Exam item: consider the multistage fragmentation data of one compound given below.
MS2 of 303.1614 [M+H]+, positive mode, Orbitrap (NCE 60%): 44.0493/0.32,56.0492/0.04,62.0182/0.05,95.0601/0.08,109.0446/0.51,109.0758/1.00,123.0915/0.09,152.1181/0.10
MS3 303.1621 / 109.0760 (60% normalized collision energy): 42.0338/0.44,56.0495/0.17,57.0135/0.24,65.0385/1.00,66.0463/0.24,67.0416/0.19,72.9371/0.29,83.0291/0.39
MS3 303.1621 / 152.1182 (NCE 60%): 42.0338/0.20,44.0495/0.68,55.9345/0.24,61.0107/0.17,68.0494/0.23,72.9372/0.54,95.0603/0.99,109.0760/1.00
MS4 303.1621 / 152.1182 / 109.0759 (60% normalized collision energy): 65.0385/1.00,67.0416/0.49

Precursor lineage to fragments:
C16H20FN4O+, minus C10H11FN2O gives C6H9N2+
C16H20FN4O+, minus C8H6FNO gives C8H14N3+, minus C2H5N gives C6H9N2+
formula: C16H19FN4O
smiles: Cn1ncc2c1CCCN(C(=O)NCc1ccc(F)cc1)C2
